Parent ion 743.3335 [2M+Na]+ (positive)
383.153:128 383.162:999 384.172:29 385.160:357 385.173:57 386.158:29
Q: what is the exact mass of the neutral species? 360.1717
Formula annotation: C19H25ClN4O
Instrument: Bruker timsTOF Pro 2
Collision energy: 60 eV
Collision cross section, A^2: 274.3
